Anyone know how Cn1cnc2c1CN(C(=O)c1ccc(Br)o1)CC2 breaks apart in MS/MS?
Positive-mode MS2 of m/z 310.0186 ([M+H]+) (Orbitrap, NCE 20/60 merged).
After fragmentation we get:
* 310.0184	100.0
* 109.0759	64.4
* 172.9232	17.6
* 136.0868	5.0
* 121.0759	3.3
* 94.0524	2.4
* 68.0493	2.2
